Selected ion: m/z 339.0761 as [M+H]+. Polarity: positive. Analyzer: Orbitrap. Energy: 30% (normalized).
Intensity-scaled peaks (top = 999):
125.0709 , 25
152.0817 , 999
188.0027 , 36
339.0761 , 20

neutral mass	338.0701
formula	C15H16Cl2N4O
groups	aniline nitrogen, benzene ring, piperazine, aryl chloride
smiles	Cn1ccnc(N2CCN(c3cccc(Cl)c3Cl)CC2)c1=O
